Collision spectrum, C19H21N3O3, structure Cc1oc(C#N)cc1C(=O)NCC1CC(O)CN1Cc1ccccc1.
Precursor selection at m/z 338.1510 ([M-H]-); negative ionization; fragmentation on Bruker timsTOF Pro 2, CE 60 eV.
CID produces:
strong (>30%): 79.019 [C5H3O-] 106.030 [C6H4NO-]
medium (5-30%): 91.006 [C5HNO-] 122.025 [C6H4NO2-] 88.019 [C6H2N-] 135.032 [C7H5NO2-] 78.035 [C5H4N-]
weak (<5%): 64.019 [C4H2N-] 134.026 [C7H4NO2-] 89.999 [C5NO-] 93.034 [C6H5O-] 63.011 82.031 [C4H4NO-] 119.049 116.053 [C8H6N-]
